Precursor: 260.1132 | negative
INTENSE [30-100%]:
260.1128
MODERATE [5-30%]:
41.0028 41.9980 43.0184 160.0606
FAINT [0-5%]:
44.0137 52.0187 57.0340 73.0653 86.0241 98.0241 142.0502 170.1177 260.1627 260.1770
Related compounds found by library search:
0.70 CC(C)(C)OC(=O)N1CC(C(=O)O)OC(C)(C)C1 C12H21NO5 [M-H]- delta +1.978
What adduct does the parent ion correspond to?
[M-H]-
Top-ranked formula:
C11H19NO6
Putative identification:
(2R,6S)-4-(tert-butoxycarbonyl)-6-(hydroxymethyl)morpholine-2-carboxylic acid
SMILES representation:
C1(C(=O)O)CN(C(=O)OC(C)(C)C)CC(CO)O1
MS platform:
Orbitrap ID-X
CE:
NCE 20/45/60 merged
